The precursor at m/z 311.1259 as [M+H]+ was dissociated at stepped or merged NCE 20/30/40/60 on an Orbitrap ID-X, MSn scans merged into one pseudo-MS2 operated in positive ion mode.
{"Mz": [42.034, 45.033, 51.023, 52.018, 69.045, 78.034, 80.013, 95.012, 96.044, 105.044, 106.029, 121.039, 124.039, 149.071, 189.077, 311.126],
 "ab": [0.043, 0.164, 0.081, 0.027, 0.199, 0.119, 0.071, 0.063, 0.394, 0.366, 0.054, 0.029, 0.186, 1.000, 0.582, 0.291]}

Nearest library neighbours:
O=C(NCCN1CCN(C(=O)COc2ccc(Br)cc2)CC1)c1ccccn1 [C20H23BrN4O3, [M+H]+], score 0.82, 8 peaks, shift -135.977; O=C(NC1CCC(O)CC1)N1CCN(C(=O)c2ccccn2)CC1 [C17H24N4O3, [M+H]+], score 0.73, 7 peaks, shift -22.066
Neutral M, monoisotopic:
310.1178
State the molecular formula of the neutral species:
C15H14N6O2
Peak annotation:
189.077 C9H9N4O+; 149.071 C8H9N2O+; 106.029 C6H4NO+; 105.044 C6H5N2+; 80.013 C4H2NO+; 78.034 C5H4N+; 69.045 C3H5N2+; 42.034 C2H4N+
What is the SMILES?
O=C(NCCn1nc(-n2cccn2)ccc1=O)c1ccccn1
